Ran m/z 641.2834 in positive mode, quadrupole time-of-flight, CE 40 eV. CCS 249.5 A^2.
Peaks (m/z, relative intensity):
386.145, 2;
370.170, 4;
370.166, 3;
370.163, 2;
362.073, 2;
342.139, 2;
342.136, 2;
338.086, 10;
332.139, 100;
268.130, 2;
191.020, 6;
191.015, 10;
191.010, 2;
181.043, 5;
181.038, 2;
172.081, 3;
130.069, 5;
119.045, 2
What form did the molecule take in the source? [2M+Na]+. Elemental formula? C18H19N3O2. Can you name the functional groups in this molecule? alcohol, benzene ring, pyrazole. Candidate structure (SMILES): Cc1ccc(-c2cnc(Cn3ncc4c3CC(O)CC4)o2)cc1. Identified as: 1-{[5-(4-methylphenyl)-1,3-oxazol-2-yl]methyl}-4,5,6,7-tetrahydro-1H-indazol-6-ol.
